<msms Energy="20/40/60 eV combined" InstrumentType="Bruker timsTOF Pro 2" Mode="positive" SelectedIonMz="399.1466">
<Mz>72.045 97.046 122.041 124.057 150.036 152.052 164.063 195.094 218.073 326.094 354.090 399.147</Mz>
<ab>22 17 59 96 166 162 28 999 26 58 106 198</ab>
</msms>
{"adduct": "[M+H]+", "formula": "C20H19FN4O4", "smiles": "CN(C)C(=O)c1cc(NCc2noc(C3COc4ccccc4O3)n2)ccc1F", "name": "5-({[5-(2,3-dihydro-1,4-benzodioxin-2-yl)-1,2,4-oxadiazol-3-yl]methyl}amino)-2-fluoro-N,N-dimethylbenzamide"}
